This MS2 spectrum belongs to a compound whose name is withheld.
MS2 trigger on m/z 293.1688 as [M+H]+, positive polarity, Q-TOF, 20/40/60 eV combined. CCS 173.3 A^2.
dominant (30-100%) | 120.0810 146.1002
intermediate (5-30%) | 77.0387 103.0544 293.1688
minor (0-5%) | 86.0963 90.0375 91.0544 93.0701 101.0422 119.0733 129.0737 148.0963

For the [M+H]+ case the neutral comes to 293.1688 - 1.0073 = 292.1615 Da.
Against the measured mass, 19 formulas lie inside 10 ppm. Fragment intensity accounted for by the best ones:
C13H25FN2O2S -1.9 ppm, 29%
C16H24N2OS +2.0 ppm, 99%
C11H19F3N6 -2.8 ppm, 59%
C9H21FN8S +7.3 ppm, 84%
C16H21FN2O2 +9.6 ppm, 73%
Fragment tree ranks C16H24N2OS first (+2.0 ppm, RDBE 6).
Annotated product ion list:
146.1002 C7H16NS+, loss of C9H9NO
120.0810 C8H10N+, loss of C8H15NOS; phenylalanine immonium
103.0544 C8H7+, loss of C8H18N2OS
93.0701 C7H9+, loss of C9H16N2OS
91.0544 C7H7+, loss of C9H18N2OS; benzyl/tropylium
77.0387 C6H5+, loss of C10H20N2OS; phenyl
Output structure CC(C)C1CN(C(=O)C(N)Cc2ccccc2)CCS1, formula C16H24N2OS.
